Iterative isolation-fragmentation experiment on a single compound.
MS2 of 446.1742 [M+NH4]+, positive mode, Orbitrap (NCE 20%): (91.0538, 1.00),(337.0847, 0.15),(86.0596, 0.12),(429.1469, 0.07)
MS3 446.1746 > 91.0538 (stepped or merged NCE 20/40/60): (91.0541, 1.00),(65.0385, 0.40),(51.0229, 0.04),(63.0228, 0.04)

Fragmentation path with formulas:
C22H28N3O5S+ -(C15H21N3O5S)-> C7H7+
Formula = C22H24N2O5S
Smiles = CCN1C(C(=O)N2CCOCC2)=C(OCc2ccccc2)c2ccccc2S1(=O)=O
Name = benzyl 2-ethyl-3-(4-morpholinylcarbonyl)-1,1-dioxido-2H-1,2-benzothiazin-4-yl ether
